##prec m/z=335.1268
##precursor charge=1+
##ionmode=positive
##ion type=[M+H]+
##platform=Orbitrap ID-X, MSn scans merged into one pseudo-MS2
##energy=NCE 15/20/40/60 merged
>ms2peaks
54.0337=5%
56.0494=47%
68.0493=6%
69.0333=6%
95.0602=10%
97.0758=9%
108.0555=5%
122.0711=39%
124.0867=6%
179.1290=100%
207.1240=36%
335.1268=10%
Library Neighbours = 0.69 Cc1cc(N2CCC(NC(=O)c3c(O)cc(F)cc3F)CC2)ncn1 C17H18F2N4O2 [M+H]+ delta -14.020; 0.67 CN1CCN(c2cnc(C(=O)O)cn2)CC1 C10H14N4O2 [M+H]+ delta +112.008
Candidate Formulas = C16H19ClN4O2 (-0.4 ppm), C13H19F5O4 (-2.5 ppm), C21H18O4 (-2.9 ppm), C10H19F4N4O2P (+4.0 ppm), C19H17F3O2 (+4.4 ppm); 37 CHNOPSFCl formulas within 5 ppm
Formula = C16H19ClN4O2
Precursor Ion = C16H20ClN4O2+
Smiles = Cc1c(C=NNC(=O)C(C)(C)Oc2ccc(Cl)cc2)cnn1C
